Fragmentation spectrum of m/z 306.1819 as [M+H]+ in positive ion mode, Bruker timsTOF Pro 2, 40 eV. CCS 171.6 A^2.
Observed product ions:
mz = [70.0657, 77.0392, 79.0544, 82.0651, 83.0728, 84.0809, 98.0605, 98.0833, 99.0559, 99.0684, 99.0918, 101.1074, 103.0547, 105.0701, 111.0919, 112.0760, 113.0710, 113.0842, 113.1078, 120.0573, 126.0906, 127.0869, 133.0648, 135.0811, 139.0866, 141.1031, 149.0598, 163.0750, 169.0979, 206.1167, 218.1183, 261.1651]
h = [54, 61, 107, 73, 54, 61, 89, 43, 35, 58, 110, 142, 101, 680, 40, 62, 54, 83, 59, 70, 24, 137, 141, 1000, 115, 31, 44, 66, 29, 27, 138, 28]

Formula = C16H23N3O3
Smiles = CCc1ccccc1OCC(=O)N1CCCN(C(N)=O)CC1
